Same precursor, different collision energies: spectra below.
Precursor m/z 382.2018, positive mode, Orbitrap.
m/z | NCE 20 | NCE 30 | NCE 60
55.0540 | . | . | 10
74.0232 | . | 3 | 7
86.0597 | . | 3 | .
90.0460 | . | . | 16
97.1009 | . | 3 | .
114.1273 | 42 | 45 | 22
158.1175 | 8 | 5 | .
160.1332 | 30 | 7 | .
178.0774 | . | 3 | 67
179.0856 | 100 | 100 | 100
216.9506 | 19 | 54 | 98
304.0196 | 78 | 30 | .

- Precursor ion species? [M+H]+
- Predicted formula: C23H27NO4
- Structure, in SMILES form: CCCCCCC(NC(=O)OCC1c2ccccc2-c2ccccc21)C(=O)O
